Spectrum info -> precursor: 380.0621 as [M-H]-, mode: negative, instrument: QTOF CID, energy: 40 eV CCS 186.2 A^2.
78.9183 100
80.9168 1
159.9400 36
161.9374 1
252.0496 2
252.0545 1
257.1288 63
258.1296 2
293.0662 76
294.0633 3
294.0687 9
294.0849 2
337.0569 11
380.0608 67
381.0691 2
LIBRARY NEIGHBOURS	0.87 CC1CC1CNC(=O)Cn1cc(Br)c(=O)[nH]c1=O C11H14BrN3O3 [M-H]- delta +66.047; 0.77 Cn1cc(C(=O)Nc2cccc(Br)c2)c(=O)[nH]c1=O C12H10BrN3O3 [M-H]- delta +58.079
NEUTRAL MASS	381.0688
FORMULA	C16H20BrN3O3
FRAGMENTS	78.9183 Br-
DIAGNOSTIC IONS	78.9183 = bromide
GROUPS	amide; pyrimidine; aryl bromide
SMILES	O=C(Cn1cc(Br)c(=O)[nH]c1=O)NC12CC3CC(CC(C3)C1)C2
